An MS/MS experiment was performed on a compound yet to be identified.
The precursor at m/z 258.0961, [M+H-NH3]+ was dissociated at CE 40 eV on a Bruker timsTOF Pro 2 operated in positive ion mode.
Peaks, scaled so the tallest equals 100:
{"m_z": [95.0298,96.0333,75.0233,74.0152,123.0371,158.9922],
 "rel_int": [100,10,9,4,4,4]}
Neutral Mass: 274.1151
Precursor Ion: C12H17FNO2S+
Fragments: 95.0298 C6H4F+, 75.0233 C6H3+, 74.0152 C6H2+
Formula: C12H19FN2O2S
Rdbe: 4
Groups: primary amine; sulfonamide; benzene ring; aryl fluoride
Smiles: Fc1cccc(S(=O)(=O)NCC(N)(CC)CC)c1
Name: N-(2-amino-2-ethylbutyl)-3-fluorobenzene-1-sulfonamide
